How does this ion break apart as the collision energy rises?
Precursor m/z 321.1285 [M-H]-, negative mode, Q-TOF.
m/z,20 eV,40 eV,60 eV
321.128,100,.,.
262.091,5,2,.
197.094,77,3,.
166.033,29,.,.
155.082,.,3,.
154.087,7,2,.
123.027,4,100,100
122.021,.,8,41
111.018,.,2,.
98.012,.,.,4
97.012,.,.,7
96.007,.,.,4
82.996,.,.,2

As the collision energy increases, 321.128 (C16H21N2O3S-) gives way to 123.027 (C7H7S-) as the dominant ion.
FRAGMENTS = 197.094 C9H13N2O3-, 166.033 C8H8NOS-, 123.027 C7H7S-, 122.021 C7H6S-
FORMULA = C16H22N2O3S
SMILES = NC(=O)CC(NC(=O)c1sccc1C1CC1)C1CCOCC1
